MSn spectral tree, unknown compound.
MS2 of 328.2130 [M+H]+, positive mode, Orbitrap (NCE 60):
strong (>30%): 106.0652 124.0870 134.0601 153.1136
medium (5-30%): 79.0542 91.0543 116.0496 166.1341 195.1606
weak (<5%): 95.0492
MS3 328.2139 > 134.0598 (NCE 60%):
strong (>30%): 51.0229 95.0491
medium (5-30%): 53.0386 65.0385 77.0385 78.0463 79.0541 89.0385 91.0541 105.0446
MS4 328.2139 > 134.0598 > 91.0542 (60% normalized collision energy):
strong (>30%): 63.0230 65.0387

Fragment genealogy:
C18H26N5O+ -(C10H18N4)-> C8H8NO+ -(CHNO)-> C7H7+
Predicted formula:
C18H25N5O
Deduced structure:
c1(C2CCCN(C(=O)c3ccccc3NC)C2)nncn1C(C)C
